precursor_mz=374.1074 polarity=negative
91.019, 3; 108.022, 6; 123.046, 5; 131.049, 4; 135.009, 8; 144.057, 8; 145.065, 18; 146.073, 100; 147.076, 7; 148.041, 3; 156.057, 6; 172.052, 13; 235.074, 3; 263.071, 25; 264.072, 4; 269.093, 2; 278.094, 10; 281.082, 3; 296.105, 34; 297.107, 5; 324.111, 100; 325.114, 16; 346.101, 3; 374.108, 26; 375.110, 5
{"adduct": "[M-H]-", "formula": "C17H15F2N5O3", "fragments": "324.111 C16H14N5O3-, 144.057 C8H6N3-, 123.046 C7H7O2-", "groups": "amide; methoxy; benzene ring", "smiles": "COc1ccc(C(=O)Nc2cc(-n3cnnn3)ccc2C)c(OC(F)F)c1", "instrument": "Bruker timsTOF Pro 2", "collision_energy": "20/40/60 eV combined", "ccs": "186.6"}
